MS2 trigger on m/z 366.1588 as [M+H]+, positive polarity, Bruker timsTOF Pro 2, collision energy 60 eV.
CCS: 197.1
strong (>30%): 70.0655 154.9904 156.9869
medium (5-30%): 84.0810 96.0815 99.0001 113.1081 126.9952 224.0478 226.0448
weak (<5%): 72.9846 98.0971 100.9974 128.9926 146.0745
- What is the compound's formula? C18H24ClN3O3
- Groups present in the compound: amide, phenol, tertiary amine, benzene ring, piperidine, pyrrolidine, aryl chloride
- SMILES: O=C(NC1CCN(CC(=O)N2CCCC2)CC1)c1cc(Cl)ccc1O
